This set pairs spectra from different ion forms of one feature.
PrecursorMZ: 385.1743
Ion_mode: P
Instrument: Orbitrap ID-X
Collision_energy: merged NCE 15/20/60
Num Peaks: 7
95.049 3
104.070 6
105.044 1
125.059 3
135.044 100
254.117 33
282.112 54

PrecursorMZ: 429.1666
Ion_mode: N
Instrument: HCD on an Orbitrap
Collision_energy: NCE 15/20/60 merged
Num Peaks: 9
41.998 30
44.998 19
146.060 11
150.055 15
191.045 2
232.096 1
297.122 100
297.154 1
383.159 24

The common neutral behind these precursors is 384.1670 from 385.1743 as [M+H]+, 384.1684 from 429.1666 as [M+HCOO]-.
1. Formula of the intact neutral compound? C21H24N2O5
2. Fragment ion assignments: from the [M+H]+ precursor, 282.112 C17H16NO3+, 254.117 C16H16NO2+, 135.044 C8H7O2+, 104.070 C4H10NO2+
3. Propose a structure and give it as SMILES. COC(=O)CCNC(=O)C(Cc1ccccc1)NC(=O)c1ccc(OC)cc1
